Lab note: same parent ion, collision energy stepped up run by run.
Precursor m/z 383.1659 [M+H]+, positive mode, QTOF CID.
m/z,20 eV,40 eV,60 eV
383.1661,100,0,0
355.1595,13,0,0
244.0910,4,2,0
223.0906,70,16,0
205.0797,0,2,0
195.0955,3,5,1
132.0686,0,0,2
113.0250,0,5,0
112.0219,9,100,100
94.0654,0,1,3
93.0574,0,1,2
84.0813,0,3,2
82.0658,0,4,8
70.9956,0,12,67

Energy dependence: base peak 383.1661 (C19H23N6OS+) at low CE -> 112.0219 (C5H6NS+) at high CE.
Fragments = 223.0906 C11H15N2OS+; 112.0219 C5H6NS+
Formula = C19H22N6OS
Smiles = Cc1nc(CN2CCC(C(=O)Nc3cccc(-n4ccnn4)c3)CC2)cs1
Name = 1-[(2-methyl-1,3-thiazol-4-yl)methyl]-N-[3-(1H-1,2,3-triazol-1-yl)phenyl]piperidine-4-carboxamide
